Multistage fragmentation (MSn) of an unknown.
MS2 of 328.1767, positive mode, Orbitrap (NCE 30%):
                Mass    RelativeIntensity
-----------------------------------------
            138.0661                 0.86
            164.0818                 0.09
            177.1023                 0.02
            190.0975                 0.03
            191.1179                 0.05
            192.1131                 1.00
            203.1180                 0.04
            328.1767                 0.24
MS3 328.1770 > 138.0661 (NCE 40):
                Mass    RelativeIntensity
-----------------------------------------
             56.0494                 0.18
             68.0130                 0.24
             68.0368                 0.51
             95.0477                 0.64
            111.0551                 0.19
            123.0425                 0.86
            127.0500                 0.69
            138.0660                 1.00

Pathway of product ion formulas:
C17H22N5O2+ -(C11H14N2O)-> C6H8N3O+
Which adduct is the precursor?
[M+H]+
Write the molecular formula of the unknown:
C17H21N5O2
Connectivity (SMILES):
COc1cnc(N2CCC(COc3ccc(C4CC4)nn3)C2)nc1
